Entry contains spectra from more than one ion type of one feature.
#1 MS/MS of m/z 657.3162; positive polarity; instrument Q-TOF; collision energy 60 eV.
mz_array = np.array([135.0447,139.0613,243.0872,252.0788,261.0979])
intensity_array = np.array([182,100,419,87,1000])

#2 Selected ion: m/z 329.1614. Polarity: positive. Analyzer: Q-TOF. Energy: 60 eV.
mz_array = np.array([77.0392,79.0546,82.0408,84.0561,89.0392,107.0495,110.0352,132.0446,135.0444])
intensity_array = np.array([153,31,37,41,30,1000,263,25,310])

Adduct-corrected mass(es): 328.1545 from 657.3162 as [2M+H]+; 328.1541 from 329.1614 as [M+H]+.
Formula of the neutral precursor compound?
C17H20N4O3
Determine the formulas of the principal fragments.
from the [2M+H]+ precursor, 261.0979 C12H13N4O3+; 243.0872 C12H11N4O2+; 139.0613 C5H7N4O+; 135.0447 C8H7O2+
Any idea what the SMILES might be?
c1(C(=O)O)ccc(CNC(=O)Nc2cnn(C(C)C3CC3)c2)cc1
